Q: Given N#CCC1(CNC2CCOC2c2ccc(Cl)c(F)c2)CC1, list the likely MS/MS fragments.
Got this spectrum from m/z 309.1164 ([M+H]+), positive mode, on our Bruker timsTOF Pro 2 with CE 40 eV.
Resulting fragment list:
strong (>30%): 143.007 198.049
medium (5-30%): 94.066 111.092 134.052 146.053 156.985 162.072 163.080 169.022 181.022 186.048
CCS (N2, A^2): 174.7
